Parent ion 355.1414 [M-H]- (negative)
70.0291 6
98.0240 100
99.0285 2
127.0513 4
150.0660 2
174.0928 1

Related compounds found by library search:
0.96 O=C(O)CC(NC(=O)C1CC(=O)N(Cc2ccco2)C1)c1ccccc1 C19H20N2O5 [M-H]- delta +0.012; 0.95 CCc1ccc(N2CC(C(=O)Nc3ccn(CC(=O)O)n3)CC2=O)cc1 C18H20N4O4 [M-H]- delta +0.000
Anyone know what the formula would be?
C18H20N4O4
Product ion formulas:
127.0513 C5H7N2O2-; 98.0240 C4H4NO2-; 70.0291 C3H4NO-
Neutral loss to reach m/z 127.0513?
C13H12N2O2
Which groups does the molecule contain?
carboxylic acid, amide, lactam, benzene ring, pyrazole
Translate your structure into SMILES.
CC(c1ccccc1)N1CC(C(=O)Nc2ccn(CC(=O)O)n2)CC1=O
Instrument:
Bruker timsTOF Pro 2
Collision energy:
60 eV
CCS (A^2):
181.2
